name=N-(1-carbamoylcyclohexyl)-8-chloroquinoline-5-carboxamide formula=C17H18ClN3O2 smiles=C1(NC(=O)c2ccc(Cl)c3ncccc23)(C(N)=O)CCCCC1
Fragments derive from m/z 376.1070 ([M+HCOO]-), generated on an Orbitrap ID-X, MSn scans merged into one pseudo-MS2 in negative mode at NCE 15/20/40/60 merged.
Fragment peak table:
<masses>41.9983 44.9977 81.0457 97.0770 162.0113 167.0586 167.0824 180.0215 312.0906 330.1010</masses>
<heights>24 3 2 3 47 28 30 4 3 100</heights>
<assignment>"CNO-" "" "C4H5N2-" "C5H9N2-" "C9H5ClN-" "" "C8H11N2O2-" "" "C17H15ClN3O-" "C17H17ClN3O2-"</assignment>
